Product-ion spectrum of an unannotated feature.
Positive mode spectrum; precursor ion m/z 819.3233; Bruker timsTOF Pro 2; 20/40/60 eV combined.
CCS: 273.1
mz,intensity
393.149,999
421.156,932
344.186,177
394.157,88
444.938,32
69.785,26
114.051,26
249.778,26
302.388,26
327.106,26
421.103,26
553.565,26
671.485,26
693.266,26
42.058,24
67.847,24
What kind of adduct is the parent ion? [2M+Na]+
Formula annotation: C20H20F2N6O
Can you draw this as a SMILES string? Cc1nnnn1-c1ccc(C(=O)N2CCCN(c3ccccc3F)CC2)c(F)c1
